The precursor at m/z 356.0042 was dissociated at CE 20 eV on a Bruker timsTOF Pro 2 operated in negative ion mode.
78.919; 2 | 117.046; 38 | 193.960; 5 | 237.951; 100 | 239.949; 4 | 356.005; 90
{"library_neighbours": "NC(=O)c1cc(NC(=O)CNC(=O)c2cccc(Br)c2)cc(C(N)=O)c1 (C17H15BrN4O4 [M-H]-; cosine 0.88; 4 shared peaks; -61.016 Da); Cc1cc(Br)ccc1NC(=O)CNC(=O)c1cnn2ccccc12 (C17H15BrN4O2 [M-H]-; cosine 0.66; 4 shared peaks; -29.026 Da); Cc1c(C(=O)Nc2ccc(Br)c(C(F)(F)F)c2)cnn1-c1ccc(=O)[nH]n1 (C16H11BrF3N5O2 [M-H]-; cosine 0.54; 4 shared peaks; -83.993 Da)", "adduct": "[M-H]-", "formula": "C16H12BrN3O2", "smiles": "N#Cc1cccc(NC(=O)CNC(=O)c2cccc(Br)c2)c1"}
